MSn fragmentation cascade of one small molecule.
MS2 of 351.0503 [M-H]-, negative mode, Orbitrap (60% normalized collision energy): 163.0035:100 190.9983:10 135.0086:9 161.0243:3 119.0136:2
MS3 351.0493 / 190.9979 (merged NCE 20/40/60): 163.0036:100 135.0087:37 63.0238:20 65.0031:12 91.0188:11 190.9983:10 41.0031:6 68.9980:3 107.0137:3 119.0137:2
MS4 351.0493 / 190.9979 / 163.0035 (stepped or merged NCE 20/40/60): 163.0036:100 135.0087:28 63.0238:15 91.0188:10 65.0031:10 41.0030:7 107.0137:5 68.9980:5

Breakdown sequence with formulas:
C19H11O7-, minus C10H8O2 gives C9H3O5-, minus CO gives C8H3O4-
FORMULA	C19H12O7
SMILES	COc1cc2cc(Oc3ccc4ccc(=O)oc4c3)c(=O)oc2cc1O
NAME	Daphnoretin
REPORTED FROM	Wikstroemia indica, Stellera chamaejasme, Securigera varia, Edgeworthia chrysantha, among others
